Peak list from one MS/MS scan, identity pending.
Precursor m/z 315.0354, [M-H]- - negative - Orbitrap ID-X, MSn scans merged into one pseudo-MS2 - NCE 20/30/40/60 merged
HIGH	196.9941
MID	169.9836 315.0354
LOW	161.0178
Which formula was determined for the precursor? C16H12ClN2OS-
Loss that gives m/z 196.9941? C8H6O
Which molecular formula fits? C16H13ClN2OS
Proposed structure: c1cccc(CC(=O)Nc2nc3cc(Cl)c(C)cc3s2)c1
